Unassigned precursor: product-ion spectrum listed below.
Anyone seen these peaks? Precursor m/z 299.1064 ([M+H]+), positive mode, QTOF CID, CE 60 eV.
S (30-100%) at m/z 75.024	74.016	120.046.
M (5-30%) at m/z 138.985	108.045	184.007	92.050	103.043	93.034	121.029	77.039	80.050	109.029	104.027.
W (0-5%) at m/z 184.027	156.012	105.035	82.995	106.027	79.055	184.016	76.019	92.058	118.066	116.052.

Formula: C13H18N2O4S
Smiles: COCC(NC(=O)c1ccc(S(N)(=O)=O)cc1)C1CC1
